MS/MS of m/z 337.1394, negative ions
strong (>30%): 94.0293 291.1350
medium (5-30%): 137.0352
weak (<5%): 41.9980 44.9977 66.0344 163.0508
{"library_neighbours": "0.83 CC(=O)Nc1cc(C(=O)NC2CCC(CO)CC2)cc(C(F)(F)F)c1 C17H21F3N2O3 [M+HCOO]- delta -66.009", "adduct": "[M+HCOO]-", "formula": "C15H20N2O4", "diagnostic_ions": "41.9980 = cyanate", "rdbe": "7", "smiles": "O=C(NC1CCOC2(CCOCC2)C1)c1cncc(O)c1", "instrument": "Orbitrap ID-X", "collision_energy": "60% (normalized)"}
